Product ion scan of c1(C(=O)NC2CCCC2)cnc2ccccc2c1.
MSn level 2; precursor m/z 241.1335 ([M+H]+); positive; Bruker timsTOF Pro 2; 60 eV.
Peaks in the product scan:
strong (>30%): 103.055 128.050 [C9H6N+] 130.066 [C9H8N+]
medium (5-30%): 77.039 [C6H5+] 101.039
weak (<5%): 75.023 102.034 146.060 155.061 [C10H7N2+] 173.072 [C10H9N2O+]
